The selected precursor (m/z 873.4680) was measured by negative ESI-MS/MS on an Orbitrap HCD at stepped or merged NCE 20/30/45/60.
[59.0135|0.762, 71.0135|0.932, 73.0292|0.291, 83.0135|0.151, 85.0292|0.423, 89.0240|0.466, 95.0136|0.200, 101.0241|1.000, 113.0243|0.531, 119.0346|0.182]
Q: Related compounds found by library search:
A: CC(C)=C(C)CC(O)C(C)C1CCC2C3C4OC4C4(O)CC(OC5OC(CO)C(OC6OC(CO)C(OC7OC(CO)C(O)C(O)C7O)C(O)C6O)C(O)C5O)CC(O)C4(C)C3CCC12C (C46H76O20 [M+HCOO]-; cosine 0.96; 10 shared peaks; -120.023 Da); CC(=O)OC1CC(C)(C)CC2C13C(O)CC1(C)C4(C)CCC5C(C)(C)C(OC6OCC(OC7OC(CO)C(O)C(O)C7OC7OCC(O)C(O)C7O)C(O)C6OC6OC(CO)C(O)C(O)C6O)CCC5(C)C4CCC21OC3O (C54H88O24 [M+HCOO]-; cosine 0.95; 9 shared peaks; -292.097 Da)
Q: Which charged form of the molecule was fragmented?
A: [M-H]-
Q: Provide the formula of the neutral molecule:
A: C40H74O20
Q: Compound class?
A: Lipids and lipid-like molecules > Fatty Acyls > Fatty acyl glycosides
Q: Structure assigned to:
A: 3,15,21-tris[[(2R,3R,4S,5S,6R)-3,4,5-trihydroxy-6-(hydroxymethyl)oxan-2-yl]oxy]docosanoic acid
Q: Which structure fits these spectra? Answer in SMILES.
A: CC(CCCCCC(CCCCCCCCCCCC(CC(=O)O)OC1OC(CO)C(O)C(O)C1O)OC1OC(CO)C(O)C(O)C1O)OC1OC(CO)C(O)C(O)C1O
